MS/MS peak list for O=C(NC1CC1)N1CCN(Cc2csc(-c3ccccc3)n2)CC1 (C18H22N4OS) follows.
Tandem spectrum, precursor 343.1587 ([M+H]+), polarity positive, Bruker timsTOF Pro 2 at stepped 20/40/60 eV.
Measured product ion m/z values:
#1 70.9956; 32
#2 104.0504; 82
#3 174.0383; 642 [C10H8NS+]
#4 260.1226; 999 [C14H18N3S+]
Ion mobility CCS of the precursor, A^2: 184.0
